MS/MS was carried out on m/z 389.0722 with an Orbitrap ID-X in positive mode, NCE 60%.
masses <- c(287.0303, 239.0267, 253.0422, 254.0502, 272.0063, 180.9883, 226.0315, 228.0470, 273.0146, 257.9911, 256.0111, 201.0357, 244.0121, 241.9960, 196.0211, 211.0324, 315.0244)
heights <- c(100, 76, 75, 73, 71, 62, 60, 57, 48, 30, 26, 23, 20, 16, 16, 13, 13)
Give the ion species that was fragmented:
[M+H]+
Candidate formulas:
C11H12F4N4O7 (+1.8 ppm), C17H16N4O3S2 (-3.8 ppm), C21H18Cl2O3 (+4.2 ppm), C10H21F4N2O3PS2 (-4.7 ppm); 109 CHNOPSFCl formulas within 5 ppm
From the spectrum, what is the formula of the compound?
C17H16N4O3S2
What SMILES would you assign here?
CNC(=O)NC(=O)CSc1ncnc2scc(-c3cccc(OC)c3)c12
